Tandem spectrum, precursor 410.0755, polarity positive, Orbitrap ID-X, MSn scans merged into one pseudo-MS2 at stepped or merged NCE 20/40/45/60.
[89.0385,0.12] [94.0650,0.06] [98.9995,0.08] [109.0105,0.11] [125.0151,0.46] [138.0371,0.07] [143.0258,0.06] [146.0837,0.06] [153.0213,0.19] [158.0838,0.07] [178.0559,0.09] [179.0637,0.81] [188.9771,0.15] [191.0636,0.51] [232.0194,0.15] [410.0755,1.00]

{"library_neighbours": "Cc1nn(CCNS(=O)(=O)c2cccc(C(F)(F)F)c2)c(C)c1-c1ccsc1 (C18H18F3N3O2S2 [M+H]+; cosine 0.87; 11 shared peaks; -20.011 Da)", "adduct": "[M+H]+", "neutral_mass": "409.0685", "candidate_formulas": "C15H24Cl2F3NS2 (+0.7 ppm), C18H20ClN3O2S2 (-0.8 ppm), C9H17ClF5N3O7 (+1.7 ppm), C18H15Cl2F2N5 (+2.4 ppm); 111 CHNOPSFCl formulas within 5 ppm", "formula": "C18H20ClN3O2S2", "fragments": "232.0194 C9H11ClNO2S+, 191.0636 C10H11N2S+, 188.9771 C7H6ClO2S+, 179.0637 C9H11N2S+, 125.0151 C7H6Cl+", "smiles": "Cc1nn(CCNS(=O)(=O)c2cccc(Cl)c2C)c(C)c1-c1ccsc1"}
